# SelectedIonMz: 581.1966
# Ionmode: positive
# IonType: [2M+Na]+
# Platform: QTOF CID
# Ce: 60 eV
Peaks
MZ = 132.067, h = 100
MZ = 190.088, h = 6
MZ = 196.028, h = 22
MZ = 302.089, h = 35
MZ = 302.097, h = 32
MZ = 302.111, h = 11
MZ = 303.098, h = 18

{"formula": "C13H17N3O2S", "smiles": "CCCn1cnc(S(=O)(=O)Nc2cccc(C)c2)c1", "name": "N-(3-methylphenyl)-1-propyl-1H-imidazole-4-sulfonamide"}
